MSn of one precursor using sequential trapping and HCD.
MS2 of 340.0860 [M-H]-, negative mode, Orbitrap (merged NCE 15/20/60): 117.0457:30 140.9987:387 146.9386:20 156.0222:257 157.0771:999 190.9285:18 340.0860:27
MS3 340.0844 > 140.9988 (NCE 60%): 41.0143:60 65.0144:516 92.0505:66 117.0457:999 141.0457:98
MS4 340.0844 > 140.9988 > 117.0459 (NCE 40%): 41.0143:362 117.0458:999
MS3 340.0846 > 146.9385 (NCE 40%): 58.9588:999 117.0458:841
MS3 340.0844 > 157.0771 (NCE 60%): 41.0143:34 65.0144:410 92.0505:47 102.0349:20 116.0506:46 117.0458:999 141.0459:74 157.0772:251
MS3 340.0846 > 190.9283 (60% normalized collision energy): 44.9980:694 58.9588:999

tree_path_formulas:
C18H15ClN3O2- -(C8H6ClNO2)-> C10H9N2-
Neutral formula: C18H16ClN3O2
Suggested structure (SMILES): COc1ccc(Cl)cc1NC(=O)Nc1cc(C)nc2ccccc12
